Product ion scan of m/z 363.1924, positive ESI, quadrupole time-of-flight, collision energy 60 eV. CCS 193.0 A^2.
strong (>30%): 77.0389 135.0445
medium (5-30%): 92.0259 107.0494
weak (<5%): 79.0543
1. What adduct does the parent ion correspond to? [M+H]+
2. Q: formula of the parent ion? C19H27N2O5+
3. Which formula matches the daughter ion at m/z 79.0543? C6H7+
4. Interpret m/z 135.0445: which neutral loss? C11H20N2O3
5. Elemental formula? C19H26N2O5
6. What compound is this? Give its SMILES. COc1ccc(C(=O)NCC(=O)OCC(=O)NC2CCCCC2C)cc1
7. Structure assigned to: [(2-methylcyclohexyl)carbamoyl]methyl 2-[(4-methoxyphenyl)formamido]acetate
